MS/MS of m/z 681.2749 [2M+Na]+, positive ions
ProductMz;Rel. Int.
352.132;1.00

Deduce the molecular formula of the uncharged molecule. C19H20FNO3
Instrument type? Bruker timsTOF Pro 2
Collision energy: 40 eV
CCS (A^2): 242.8
